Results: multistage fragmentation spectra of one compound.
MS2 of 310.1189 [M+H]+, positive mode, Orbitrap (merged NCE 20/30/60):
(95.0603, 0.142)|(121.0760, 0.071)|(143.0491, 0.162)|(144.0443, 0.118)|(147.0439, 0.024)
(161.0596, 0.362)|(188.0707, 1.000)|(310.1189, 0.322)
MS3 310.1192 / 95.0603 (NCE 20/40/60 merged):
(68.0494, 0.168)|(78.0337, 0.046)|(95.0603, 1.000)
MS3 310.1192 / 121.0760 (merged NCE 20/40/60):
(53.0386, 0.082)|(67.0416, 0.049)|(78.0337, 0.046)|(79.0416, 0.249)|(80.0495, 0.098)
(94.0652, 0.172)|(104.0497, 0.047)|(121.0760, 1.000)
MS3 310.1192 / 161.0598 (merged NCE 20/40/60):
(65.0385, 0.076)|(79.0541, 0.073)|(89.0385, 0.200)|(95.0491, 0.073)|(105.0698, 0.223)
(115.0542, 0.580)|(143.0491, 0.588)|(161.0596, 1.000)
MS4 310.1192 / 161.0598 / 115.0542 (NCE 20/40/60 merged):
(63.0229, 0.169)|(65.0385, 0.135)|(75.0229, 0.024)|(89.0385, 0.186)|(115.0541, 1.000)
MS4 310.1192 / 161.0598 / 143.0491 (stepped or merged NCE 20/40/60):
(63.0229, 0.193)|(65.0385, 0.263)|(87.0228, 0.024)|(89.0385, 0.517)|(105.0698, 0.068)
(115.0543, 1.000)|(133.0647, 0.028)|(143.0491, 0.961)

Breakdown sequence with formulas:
C17H16N3O3+, minus C12H9NO3 gives C5H7N2+
C17H16N3O3+, minus C10H7NO3 gives C7H9N2+
Neutral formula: C17H15N3O3. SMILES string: c1ncccc1NC(=O)C(C)N1C(=O)c2ccc(C)cc2C1=O. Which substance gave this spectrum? 2-(5-methyl-1,3-dioxo-2,3-dihydro-1H-isoindol-2-yl)-N-(pyridin-3-yl)propanamide.
